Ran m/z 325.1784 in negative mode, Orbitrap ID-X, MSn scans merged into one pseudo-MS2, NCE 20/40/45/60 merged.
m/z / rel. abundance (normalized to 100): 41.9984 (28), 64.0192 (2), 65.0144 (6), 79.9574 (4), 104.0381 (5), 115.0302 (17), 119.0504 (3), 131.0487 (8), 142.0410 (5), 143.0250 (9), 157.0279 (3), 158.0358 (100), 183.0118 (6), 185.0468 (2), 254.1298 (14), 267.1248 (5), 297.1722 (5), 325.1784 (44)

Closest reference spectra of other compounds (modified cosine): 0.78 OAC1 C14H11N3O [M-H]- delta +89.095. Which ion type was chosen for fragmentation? [M-H]-. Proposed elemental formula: C17H22N6O. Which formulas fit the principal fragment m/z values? 115.0302 C7H3N2-, 65.0144 C3HN2-, 41.9984 CNO-. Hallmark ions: 41.9984 = cyanate. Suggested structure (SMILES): CCn1nnnc1-c1cccc(NC(=O)N2CCC(C3CC3)C2)c1.
